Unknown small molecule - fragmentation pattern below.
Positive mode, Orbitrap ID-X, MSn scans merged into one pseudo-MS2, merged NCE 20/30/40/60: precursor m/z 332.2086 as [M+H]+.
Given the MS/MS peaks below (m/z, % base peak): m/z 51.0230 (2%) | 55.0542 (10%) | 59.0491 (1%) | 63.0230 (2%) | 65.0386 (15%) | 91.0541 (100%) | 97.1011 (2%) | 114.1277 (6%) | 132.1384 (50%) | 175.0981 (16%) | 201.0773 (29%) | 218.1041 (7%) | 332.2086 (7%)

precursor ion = C17H26N5O2+
formula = C17H25N5O2
rdbe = 8
groups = alcohol; urea; benzene ring
smiles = C(C)C(CC)(CO)CNC(=O)Nc1ncn(Cc2ccccc2)n1
